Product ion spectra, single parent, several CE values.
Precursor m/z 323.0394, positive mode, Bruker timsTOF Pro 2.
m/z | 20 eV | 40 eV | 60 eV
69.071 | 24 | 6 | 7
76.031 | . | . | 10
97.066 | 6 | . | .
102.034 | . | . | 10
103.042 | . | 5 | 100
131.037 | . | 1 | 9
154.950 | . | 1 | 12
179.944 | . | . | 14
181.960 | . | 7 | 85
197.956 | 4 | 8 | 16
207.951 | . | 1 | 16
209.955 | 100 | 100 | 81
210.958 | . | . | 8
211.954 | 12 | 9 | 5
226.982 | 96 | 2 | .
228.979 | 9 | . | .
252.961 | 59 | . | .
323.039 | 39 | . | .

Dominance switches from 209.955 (C8H5BrNO+) to 103.042 (C7H5N+) across the collision energy range.
- So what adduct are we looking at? [M+H]+
- What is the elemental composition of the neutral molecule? C14H15BrN2O2
- Structure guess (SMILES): CC(C(=O)NCc1nc2cc(Br)ccc2o1)C1CC1
